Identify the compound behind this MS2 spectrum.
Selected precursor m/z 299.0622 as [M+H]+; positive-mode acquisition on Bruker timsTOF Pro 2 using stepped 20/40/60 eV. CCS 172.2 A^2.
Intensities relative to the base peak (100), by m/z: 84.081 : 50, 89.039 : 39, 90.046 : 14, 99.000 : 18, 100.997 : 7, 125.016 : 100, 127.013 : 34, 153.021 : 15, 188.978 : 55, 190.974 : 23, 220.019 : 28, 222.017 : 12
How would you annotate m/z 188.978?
C7H6ClO2S+
Signature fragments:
125.016 = chlorobenzyl
Molecular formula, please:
C13H15ClN2O2S
Which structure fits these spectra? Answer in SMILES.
S(=O)(=O)(c1cc(C)ccc1Cl)N(C)C1(C#N)CCC1
